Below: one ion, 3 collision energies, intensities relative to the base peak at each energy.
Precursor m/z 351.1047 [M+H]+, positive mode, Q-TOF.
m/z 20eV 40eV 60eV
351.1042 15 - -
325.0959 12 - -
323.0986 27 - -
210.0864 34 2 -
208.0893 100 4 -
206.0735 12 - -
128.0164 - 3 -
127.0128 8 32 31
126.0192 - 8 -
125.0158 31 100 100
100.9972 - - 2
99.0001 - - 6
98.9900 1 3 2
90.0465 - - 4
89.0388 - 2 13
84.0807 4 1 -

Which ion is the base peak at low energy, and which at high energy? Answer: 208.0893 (C12H15ClN+) and 125.0158 (C7H6Cl+), respectively.
1. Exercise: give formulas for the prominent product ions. 208.0893 C12H15ClN+, 206.0735 C12H13ClN+, 125.0158 C7H6Cl+, 89.0388 C7H5+
2. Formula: C16H19ClN4OS
3. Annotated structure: Cc1nnsc1C(=O)NC1CCN(Cc2ccc(Cl)cc2)CC1
